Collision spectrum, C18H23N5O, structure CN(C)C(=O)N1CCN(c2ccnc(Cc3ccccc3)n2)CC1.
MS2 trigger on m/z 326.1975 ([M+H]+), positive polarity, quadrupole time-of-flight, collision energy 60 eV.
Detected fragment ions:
# mz,Abund,Ion
72.045,1.00,C3H6NO+
91.055,0.81,C7H7+
141.103,0.41,C7H13N2O+
169.077,0.47,C11H9N2+
185.108,0.34,
198.104,0.32,C12H12N3+
212.119,0.55,C13H14N3+
Ion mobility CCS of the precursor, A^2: 182.8
